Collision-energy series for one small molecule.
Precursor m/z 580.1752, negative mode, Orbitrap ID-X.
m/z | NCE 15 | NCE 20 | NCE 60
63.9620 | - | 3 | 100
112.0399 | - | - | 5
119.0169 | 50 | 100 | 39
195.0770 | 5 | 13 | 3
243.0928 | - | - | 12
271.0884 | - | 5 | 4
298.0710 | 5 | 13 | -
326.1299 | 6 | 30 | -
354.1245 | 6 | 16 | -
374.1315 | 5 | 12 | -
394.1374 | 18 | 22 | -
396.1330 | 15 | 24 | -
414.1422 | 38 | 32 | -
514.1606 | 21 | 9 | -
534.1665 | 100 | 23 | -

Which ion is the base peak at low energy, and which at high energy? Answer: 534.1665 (C23H28F4N3O5S-) and 63.9620 (O2S-), respectively.
Precursor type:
[M+HCOO]-
Fragment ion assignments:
534.1665 C23H28F4N3O5S-; 119.0169 C4H7O2S-; 63.9620 O2S-
Molecular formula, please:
C23H29F4N3O5S
Translate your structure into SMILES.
CCC(NC(=O)C(CS(=O)(=O)CC1CC1)NC(c1ccc(F)cc1)C(F)(F)F)C(=O)C(=O)NC1CC1
